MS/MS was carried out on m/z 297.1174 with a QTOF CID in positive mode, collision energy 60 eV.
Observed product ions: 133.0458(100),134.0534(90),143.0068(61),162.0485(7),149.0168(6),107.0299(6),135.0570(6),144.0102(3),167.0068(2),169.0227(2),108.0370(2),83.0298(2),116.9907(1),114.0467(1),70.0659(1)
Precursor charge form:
[M+H]+
What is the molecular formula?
C15H18ClFN2O
What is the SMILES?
CN(C(=O)C1CC1c1c(F)cccc1Cl)C1CCNC1
Best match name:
2-(2-chloro-6-fluorophenyl)-N-methyl-N-(pyrrolidin-3-yl)cyclopropane-1-carboxamide
